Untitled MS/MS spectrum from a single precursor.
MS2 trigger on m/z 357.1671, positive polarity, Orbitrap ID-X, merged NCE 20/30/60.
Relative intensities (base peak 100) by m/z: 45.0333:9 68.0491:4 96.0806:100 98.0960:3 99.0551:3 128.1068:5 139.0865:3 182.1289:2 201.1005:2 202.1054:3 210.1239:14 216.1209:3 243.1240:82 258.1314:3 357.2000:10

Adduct [M+H]+ -> M = 357.1671 - 1.0073 = 356.1598 Da
At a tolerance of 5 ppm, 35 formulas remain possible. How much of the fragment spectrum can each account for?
C17H20N6O3 +0.4 ppm, 99%
C9H22ClFN10O2 -0.4 ppm, 99%
C11H21N10O2P +3.3 ppm, 99%
C12H20F4N6O2 +4.0 ppm, 99%
Result: C17H20N6O3 (+0.4 ppm, RDBE 11). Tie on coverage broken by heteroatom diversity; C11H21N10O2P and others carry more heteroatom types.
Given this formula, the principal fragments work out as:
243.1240 C13H15N4O+, loss of C4H6N2O2
210.1239 C10H16N3O2+, loss of C7H5N3O
96.0806 C6H10N+, loss of C11H11N5O3
68.0491 C4H6N+, loss of C13H15N5O3
45.0333 C2H5O+, loss of C15H16N6O2
Structural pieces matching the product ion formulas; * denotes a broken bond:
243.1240 *C1CCCCN1Cc1nc(-c2ccccn2)no1
210.1239 *CN1CCCCC1c1nc(COC)no1
96.0806 *CN1CCCCC1*
On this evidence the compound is 2-[5-({2-[3-(METHOXYMETHYL)-1,2,4-OXADIAZOL-5-YL]PIPERIDIN-1-YL}METHYL)-1,2,4-OXADIAZOL-3-YL]PYRIDINE (C17H20N6O3), SMILES COCc1noc(C2CCCCN2Cc2nc(-c3ccccn3)no2)n1.
Without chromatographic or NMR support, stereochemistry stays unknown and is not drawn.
